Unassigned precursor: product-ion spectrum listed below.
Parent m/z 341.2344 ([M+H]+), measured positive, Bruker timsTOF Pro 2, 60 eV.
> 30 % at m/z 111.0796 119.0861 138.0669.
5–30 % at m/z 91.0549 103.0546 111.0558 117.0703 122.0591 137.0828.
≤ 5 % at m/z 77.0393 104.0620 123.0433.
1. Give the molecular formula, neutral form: C20H28N4O
2. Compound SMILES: Cc1ccc(C2(CNC(=O)c3c(C)nn(C)c3N)CCCC2)c(C)c1
